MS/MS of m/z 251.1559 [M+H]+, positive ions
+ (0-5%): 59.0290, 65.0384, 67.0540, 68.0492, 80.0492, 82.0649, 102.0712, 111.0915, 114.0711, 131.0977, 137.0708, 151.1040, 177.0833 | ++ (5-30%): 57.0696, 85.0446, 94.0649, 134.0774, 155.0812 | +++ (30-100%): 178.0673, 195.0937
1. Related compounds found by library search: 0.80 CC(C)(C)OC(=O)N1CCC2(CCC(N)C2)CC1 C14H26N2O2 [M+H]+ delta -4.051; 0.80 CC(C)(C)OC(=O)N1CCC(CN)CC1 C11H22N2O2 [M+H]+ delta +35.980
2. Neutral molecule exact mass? 250.1493
3. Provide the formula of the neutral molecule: C11H20F2N2O2
4. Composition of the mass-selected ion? C11H21F2N2O2+
5. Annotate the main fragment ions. 195.0937 C7H13F2N2O2+; 178.0673 C7H10F2NO2+; 155.0812 C7H11N2O2+; 134.0774 C6H10F2N+; 94.0649 C6H8N+
6. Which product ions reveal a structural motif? 57.0696 = butyl cation
7. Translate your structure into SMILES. CC(C)(C)OC(=O)N1CCC(CN)C(F)(F)C1
8. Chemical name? TERT-BUTYL 4-(AMINOMETHYL)-3,3-DIFLUOROPIPERIDINE-1-CARBOXYLATE
9. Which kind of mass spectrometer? Orbitrap ID-X, MSn scans merged into one pseudo-MS2
10. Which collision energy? stepped or merged NCE 15/20/40/60
